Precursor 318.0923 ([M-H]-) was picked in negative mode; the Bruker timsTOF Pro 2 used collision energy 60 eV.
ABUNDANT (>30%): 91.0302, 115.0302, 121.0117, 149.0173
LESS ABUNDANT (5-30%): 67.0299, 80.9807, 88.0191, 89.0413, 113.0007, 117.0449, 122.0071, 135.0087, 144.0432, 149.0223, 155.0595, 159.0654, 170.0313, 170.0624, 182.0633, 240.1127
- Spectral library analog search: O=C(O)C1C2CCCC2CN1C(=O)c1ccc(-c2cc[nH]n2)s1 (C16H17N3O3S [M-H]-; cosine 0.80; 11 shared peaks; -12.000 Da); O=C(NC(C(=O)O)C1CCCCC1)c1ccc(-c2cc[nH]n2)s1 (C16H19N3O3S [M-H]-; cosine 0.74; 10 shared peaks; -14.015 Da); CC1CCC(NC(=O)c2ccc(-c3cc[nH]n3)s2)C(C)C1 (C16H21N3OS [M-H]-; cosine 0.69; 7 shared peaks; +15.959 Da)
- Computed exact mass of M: 319.0991
- Assigned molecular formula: C15H17N3O3S
- Major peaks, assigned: 149.0173 C7H5N2S-; 122.0071 C6H4NS-; 80.9807 C4HS-
- Give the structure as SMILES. c1(-c2cc[nH]n2)ccc(C(=O)N2CCC(C)CC2C(=O)O)s1
